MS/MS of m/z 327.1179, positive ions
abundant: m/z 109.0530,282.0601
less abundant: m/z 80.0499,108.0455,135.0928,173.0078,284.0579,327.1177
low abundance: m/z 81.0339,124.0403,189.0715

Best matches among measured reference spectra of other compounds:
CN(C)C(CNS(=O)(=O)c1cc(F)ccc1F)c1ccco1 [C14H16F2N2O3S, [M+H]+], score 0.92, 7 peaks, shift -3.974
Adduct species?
[M+H]+
Enter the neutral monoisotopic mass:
326.1100
Formula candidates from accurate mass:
C15H19FN2O3S (+1.8 ppm), C14H18N2O7 (-2.4 ppm), C11H21ClFN4O2P (+9.7 ppm); 63 CHNOPSFCl formulas within 10 ppm
Write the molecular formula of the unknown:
C15H19FN2O3S
Losses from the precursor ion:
C2H7N (dimethylamine or ethylamine) to 282.0601
Structural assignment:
Cc1ccc(F)c(S(=O)(=O)NCC(c2ccco2)N(C)C)c1
Chemical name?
N-[2-(dimethylamino)-2-(furan-2-yl)ethyl]-2-fluoro-5-methylbenzene-1-sulfonamide
Instrument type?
Bruker timsTOF Pro 2
CE:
20 eV
Collision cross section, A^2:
171.3
